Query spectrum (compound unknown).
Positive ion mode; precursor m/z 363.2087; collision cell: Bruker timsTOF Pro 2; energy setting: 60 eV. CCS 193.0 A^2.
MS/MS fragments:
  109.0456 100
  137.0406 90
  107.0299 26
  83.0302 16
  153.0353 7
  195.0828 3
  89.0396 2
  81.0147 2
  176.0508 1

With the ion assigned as [M+H]+, the free molecule has mass 363.2087 - 1.0073 = 362.2014.
Formula: C20H27FN2O3, +2.4 ppm, RDBE 8 (one of 42 candidates at 10 ppm).
The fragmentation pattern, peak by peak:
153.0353 C8H6FO2+, loss of C12H22N2O
137.0406 C8H6FO+, loss of C12H22N2O2
109.0456 C7H6F+, loss of C13H22N2O3; fluorobenzyl
107.0299 C7H4F+, loss of C13H24N2O3
Best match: CC(C)OCc1cc(C(=O)N2CCC(C(=O)N3CCCC3)C2)ccc1F [C20H27FN2O3]
